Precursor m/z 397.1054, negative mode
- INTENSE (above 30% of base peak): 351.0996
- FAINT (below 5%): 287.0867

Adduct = [M+HCOO]-
Formula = C14H19F3N2O3S
Fragments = 351.0996 C14H18F3N2O3S-
Smiles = CCCCN(C)S(=O)(=O)c1ccc(NC(=O)CC(F)(F)F)cc1
Instrument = Orbitrap ID-X
Collision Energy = 20% (normalized)
